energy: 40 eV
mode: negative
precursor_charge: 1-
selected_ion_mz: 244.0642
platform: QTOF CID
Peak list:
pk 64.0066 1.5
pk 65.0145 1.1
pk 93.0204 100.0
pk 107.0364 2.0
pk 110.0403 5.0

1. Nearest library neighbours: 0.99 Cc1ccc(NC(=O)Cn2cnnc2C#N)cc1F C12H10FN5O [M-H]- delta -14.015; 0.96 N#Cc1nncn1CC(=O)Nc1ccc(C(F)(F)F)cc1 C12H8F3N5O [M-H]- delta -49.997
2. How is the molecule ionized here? [M-H]-
3. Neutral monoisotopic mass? 245.0713
4. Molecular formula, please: C11H8FN5O
5. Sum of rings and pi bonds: 10
6. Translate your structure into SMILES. C(#N)c1nncn1CC(=O)Nc1ccc(F)cc1
